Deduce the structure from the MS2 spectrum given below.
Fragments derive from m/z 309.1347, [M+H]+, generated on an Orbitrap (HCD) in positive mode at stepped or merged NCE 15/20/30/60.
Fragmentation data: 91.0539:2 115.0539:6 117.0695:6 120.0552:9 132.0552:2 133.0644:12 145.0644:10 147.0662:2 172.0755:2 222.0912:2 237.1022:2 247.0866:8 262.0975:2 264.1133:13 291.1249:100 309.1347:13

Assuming [M+H]+, subtracting the adduct gives 309.1347 - 1.0073 = 308.1274 Da for the neutral.
18 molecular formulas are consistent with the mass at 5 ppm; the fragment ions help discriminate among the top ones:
C8H18FN8O2P 0.0 ppm, 98%
C17H16N4O2 +0.3 ppm, 100%
C9H18ClFN8O -0.6 ppm, 79%
C9H17F5N4O2 +0.8 ppm, 71%
C14H17FN4O3 -3.4 ppm, 100%
Tie-break: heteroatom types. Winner C17H16N4O2 (+0.3 ppm, RDBE 12); runner-up C14H17FN4O3 needs more element kinds.
Explained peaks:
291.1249 C17H15N4O+, loss of water (H2O)
264.1133 C16H14N3O+, loss of CH3NO
145.0644 C10H9O+, loss of C7H8N4O
133.0644 C9H9O+, loss of C8H8N4O
117.0695 C9H9+, loss of C8H8N4O2
115.0539 C9H7+, loss of C8H10N4O2
Cleavage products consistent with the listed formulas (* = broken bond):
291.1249 *C(CNc1ncnc2ncccc12)c1ccc2c(c1)CCO2
145.0644 *CC(*)c1ccc2c(c1)CCO2
133.0644 *C(*)c1ccc2c(c1)CCO2
These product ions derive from OC(CNc1ncnc2ncccc12)c1ccc2c(c1)CCO2, molecular formula C17H16N4O2.
